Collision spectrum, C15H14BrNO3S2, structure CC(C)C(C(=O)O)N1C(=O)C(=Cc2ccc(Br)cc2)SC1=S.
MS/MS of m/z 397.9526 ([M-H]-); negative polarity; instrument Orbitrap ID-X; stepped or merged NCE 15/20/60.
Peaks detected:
above 30% of base peak: 57.975 [CNS-] 142.033 [C6H8NOS-] 353.961 [C14H13BrNOS2-]. 5-30%: 41.998 [CNO-] 78.918 [Br-] 154.033 [C7H8NOS-] 210.921 [C8H4BrS-] 297.899 [C10H5BrNOS2-] 309.989 [C13H13BrNOS-].
